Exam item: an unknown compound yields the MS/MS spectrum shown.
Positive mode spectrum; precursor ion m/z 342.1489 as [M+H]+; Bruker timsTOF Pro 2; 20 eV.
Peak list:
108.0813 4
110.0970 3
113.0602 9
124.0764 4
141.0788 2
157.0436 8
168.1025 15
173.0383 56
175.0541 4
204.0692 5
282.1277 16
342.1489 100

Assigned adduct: [M+H]+. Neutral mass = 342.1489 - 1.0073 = 341.1416 Da.
For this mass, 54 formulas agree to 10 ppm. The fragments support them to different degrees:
C12H24FN3O5S -1.3 ppm, 100%
C15H23N3O4S +2.0 ppm, 100%
C10H24ClN7O2S +4.5 ppm, 100%
Tie-break: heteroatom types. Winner C15H23N3O4S (+2.0 ppm, RDBE 6); runner-up C12H24FN3O5S needs more element kinds.
Proposed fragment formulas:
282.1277 C13H20N3O2S+, loss of C2H4O2
204.0692 C8H14NO3S+, loss of C7H10N2O
168.1025 C9H14NO2+, loss of C6H10N2O2S
157.0436 C6H9N2OS+, loss of C9H15NO3
124.0764 C7H10NO+, loss of C8H14N2O3S
113.0602 C6H9O2+, loss of C9H15N3O2S
108.0813 C7H10N+, loss of C8H14N2O4S
Parts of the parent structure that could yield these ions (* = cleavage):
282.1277 *C1(N(C2CC2)S(=O)(=O)c2c(C)nn(C)c2C)CCC1
204.0692 *C(=O)C1(N(C2CC2)S(*)(=O)=O)CCC1
168.1025 *N(C1CC1)C1(C(=O)OC)CCC1
113.0602 *C1(C(=O)OC)CCC1
This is methyl 1-(N-cyclopropyl-1,3,5-trimethyl-1H-pyrazole-4-sulfonamido)cyclobutane-1-carboxylate (C15H23N3O4S): COC(=O)C1(N(C2CC2)S(=O)(=O)c2c(C)nn(C)c2C)CCC1
